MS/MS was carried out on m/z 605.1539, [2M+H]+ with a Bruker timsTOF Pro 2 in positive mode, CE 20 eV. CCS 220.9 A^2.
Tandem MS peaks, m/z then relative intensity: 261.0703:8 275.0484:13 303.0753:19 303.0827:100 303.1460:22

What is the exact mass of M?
302.0737
Fragment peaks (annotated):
261.0703 C10H14FN2O3S+
m/z 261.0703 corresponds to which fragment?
C10H14FN2O3S+
What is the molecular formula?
C12H15FN2O4S
IHD?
6
What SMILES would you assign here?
CC(=O)Nc1cc(S(=O)(=O)NC2CCOC2)ccc1F
